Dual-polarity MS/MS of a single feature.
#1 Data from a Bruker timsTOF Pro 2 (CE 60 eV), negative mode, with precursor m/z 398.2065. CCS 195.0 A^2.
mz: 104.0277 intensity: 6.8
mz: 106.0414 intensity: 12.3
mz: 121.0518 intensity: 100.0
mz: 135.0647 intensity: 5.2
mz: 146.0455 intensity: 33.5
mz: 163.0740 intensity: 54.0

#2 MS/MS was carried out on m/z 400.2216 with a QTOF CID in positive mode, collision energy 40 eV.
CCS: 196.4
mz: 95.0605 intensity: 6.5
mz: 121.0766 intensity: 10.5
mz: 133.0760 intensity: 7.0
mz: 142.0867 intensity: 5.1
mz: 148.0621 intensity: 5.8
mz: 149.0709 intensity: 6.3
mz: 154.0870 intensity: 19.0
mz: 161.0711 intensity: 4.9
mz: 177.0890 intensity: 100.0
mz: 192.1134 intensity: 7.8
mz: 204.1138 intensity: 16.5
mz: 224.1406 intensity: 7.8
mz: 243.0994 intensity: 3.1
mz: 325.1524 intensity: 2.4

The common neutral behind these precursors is 399.2138 from 398.2065 as [M-H]-; 399.2143 from 400.2216 as [M+H]+.
{"formula": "C18H25N9O2", "fragments": "from the [M+H]+ precursor, 224.1406 C11H18N3O2+, 204.1138 C11H14N3O+, 177.0890 C7H9N6+, 154.0870 C8H12NO2+, 121.0766 C7H9N2+", "smiles": "COCCN1C(=O)CC(CNc2nc(N)nc3c2cnn3C)C1c1cnn(C)c1"}
